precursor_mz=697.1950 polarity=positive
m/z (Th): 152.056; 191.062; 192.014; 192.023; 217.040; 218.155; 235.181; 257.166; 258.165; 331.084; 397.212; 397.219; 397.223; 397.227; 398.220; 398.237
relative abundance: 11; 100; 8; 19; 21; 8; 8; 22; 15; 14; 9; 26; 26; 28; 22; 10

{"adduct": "[2M+Na]+", "formula": "C14H19N5OS2", "fragments": "192.023 C8H6N3OS+; 191.062 C8H12N2NaS+", "smiles": "CCCc1nnc(NC(=O)NC(c2ncc(C)s2)C2CC2)s1", "instrument": "Bruker timsTOF Pro 2", "collision_energy": "60 eV", "ccs": "259.8"}
